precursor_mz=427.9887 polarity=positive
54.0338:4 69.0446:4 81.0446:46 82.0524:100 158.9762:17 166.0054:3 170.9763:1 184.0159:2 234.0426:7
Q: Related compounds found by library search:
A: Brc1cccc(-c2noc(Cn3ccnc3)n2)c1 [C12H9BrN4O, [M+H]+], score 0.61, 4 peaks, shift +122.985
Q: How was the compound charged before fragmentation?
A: [M+H]+
Q: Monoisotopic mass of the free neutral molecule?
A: 426.9813
Q: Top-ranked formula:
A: C18H13Cl4N3O
Q: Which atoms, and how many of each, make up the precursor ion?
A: C18H14Cl4N3O+
Q: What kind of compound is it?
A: Benzene and substituted derivatives / Halobenzenes
Q: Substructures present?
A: benzene ring; imidazole; aryl chloride
Q: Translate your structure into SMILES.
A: Clc1ccc(CON=C(Cn2ccnc2)c2ccc(Cl)cc2Cl)c(Cl)c1
Q: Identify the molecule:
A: oxiconazole
Q: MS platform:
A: Orbitrap ID-X
Q: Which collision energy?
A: NCE 60
